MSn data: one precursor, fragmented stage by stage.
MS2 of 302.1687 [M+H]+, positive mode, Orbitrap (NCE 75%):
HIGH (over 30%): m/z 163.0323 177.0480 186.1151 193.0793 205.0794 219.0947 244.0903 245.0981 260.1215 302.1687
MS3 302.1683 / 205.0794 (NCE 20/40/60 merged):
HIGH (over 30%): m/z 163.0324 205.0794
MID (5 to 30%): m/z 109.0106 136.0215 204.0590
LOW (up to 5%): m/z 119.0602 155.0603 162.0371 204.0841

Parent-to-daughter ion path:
C17H24N3S+, minus C6H11N gives C11H13N2S+
1. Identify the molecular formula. C17H23N3S
2. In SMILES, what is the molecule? Cc1nc(N2CCCCC2)c2c3c(sc2n1)CC(C)CC3
